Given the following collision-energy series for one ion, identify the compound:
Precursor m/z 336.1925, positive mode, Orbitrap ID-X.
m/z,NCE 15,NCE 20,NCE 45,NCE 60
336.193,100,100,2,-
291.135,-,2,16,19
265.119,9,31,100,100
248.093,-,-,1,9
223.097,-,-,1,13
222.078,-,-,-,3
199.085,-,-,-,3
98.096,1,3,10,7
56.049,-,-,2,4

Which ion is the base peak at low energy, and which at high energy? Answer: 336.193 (C18H22N7+) and 265.119 (C14H13N6+), respectively.
{"adduct": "[M+H]+", "formula": "C18H21N7", "smiles": "CCN1CCN(c2nc(Nc3ccccc3)c3nccnc3n2)CC1"}
